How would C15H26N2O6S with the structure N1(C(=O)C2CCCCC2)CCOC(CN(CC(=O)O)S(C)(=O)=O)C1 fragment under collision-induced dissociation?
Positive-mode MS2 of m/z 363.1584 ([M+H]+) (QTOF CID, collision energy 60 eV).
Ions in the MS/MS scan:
intense: 83.086
moderate: 100.075 122.027
faint: 68.049 70.064 88.075 98.060 108.011
